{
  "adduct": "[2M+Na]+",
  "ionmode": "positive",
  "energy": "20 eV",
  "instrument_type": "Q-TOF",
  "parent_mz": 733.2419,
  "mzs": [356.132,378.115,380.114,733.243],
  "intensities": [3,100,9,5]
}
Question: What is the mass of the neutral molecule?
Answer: 355.1254
Question: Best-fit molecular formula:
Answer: C17H22FNO4S
